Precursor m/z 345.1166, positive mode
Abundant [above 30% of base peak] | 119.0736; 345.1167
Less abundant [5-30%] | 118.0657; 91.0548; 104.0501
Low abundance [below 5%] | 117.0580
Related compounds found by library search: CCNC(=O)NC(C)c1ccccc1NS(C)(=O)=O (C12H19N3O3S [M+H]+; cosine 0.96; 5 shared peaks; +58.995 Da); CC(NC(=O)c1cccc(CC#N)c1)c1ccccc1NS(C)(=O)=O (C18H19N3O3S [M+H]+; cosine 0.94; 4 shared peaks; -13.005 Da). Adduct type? [M+H]+. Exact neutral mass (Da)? 344.1085. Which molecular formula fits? C17H14F2N4O2. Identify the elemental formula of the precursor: C17H15F2N4O2+. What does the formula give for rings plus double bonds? 12. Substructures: pyridine. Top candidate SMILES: FC(F)COc1ncccc1-c1noc(-c2ccnc(C3CC3)c2)n1. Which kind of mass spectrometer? Bruker timsTOF Pro 2. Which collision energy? stepped 20/40/60 eV. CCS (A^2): 180.8.
